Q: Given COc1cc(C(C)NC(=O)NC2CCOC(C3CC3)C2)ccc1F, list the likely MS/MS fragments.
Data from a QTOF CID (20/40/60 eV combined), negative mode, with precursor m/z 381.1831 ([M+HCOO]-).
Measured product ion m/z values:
mz,RelativeIntensity,label
335.179,1.00,C18H24FN2O3-
381.185,0.74,
348.138,0.68,
125.041,0.15,C7H6FO-
228.114,0.15,
125.037,0.03,
